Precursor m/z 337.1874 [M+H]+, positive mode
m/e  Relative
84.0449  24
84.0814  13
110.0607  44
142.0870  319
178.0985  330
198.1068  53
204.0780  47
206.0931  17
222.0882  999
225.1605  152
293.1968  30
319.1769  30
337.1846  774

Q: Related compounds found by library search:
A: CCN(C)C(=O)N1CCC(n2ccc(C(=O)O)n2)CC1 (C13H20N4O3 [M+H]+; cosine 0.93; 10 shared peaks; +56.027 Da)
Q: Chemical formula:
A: C16H24N4O4
Q: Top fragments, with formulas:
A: 222.0882 C10H12N3O3+, 178.0985 C9H12N3O+, 142.0870 C7H12NO2+
Q: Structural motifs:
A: carboxylic acid; urea; piperidine; morpholine; pyrazole
Q: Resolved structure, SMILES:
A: CC1CN(C(=O)N2CCC(n3ccc(C(=O)O)n3)CC2)CC(C)O1
Q: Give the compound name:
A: 1-{1-[(2R,6S)-2,6-dimethylmorpholine-4-carbonyl]piperidin-4-yl}-1H-pyrazole-3-carboxylic acid
Q: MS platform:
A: Bruker timsTOF Pro 2
Q: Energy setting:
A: 20 eV
Q: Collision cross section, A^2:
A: 177.4
